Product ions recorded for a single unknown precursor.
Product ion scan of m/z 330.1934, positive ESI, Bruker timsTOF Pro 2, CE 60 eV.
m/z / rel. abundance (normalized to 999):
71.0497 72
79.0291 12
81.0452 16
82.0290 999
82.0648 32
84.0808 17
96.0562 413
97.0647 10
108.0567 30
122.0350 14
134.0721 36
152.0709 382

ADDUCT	[M+H]+
NEUTRAL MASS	329.1852
PRECURSOR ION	C17H24N5O2+
FRAGMENTS	152.0709 C8H10NO2+; 134.0721 C7H8N3+; 108.0567 C5H6N3+; 96.0562 C4H6N3+; 82.0648 C5H8N+; 82.0290 C4H4NO+
FORMULA	C17H23N5O2
RDBE	9
GROUPS	amide; aniline nitrogen; piperidine
SMILES	Cc1noc(C(C)C)c1C(=O)N1CCC(Nc2cccnn2)CC1
